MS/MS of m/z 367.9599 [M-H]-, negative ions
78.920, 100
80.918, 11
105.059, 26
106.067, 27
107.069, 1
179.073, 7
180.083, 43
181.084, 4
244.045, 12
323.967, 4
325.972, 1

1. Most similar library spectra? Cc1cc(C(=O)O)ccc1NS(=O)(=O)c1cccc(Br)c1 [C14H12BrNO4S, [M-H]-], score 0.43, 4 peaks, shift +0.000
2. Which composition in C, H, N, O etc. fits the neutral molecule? C14H12BrNO4S
3. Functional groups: carboxylic acid; aniline nitrogen; sulfonamide; benzene ring; aryl bromide
4. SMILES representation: Cc1ccc(NS(=O)(=O)c2ccccc2Br)c(C(=O)O)c1
5. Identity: 2-(2-bromobenzenesulfonamido)-5-methylbenzoic acid
6. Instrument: Bruker timsTOF Pro 2
7. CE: 40 eV
8. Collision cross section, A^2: 168.6
